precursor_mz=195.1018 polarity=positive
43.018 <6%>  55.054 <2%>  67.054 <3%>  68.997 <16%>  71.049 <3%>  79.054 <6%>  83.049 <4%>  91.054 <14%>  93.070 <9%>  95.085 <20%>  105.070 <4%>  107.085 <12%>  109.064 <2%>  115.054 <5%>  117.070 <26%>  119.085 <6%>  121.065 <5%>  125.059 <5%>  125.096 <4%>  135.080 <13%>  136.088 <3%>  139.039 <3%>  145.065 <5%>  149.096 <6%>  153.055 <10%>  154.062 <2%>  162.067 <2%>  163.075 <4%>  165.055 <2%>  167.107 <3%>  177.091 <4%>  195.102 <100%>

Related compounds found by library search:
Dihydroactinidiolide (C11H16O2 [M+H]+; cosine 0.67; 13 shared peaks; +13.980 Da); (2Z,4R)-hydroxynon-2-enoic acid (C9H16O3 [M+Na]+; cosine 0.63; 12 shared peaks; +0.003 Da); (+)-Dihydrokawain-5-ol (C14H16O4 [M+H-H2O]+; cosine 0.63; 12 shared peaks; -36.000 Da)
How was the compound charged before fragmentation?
[M+H]+
Molecular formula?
C11H14O3
Formula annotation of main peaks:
153.055 C8H9O3+; 135.080 C9H11O+; 117.070 C9H9+; 107.085 C8H11+; 91.054 C7H7+
Chemical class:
Pyranones and derivatives
Structural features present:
methoxy
Structure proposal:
CCC=Cc1c(OC)cc(=O)oc1C
Instrument:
Orbitrap ID-X
Collision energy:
NCE 30%
